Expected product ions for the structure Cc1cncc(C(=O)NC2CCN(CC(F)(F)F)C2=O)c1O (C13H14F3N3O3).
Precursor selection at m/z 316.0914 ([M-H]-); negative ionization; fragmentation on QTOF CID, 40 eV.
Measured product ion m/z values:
mz,intensity,formula
107.038,36,C6H5NO-
108.046,100,C6H6NO-
117.045,8,C7H5N2-
133.041,45,C7H5N2O-
135.032,6,C7H5NO2-
136.040,9,C7H6NO2-
146.048,5,C8H6N2O-
151.051,37,C7H7N2O2-
173.072,6,C10H9N2O-
177.067,33,C9H9N2O2-
204.057,6,
210.068,12,C12H8N3O-
258.069,11,C13H9FN3O2-
278.075,20,C13H10F2N3O2-
296.087,96,C13H12F2N3O3-
316.093,59,C13H13F3N3O3-
CCS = 169.3
